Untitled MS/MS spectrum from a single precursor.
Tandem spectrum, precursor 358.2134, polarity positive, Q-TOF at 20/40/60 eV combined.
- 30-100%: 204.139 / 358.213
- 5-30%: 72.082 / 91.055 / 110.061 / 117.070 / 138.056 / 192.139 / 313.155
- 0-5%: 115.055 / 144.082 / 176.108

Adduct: [M+H]+
Formula: C20H27N3O3
Smiles: c1cccc(C2C(CNC(=O)Cc3c(C)noc3C)OCCN2CC)c1
